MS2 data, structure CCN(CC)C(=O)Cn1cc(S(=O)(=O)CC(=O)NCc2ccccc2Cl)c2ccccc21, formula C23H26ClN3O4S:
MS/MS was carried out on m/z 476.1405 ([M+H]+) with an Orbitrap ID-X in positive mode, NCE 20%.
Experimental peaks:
125.0151	0.23
142.0417	0.14
230.1416	0.37
231.1494	0.41
243.1493	0.16
254.0735	0.12
271.1445	0.05
354.1494	1.00
355.1570	0.09
367.1573	0.18
435.1143	0.05
476.1406	0.35
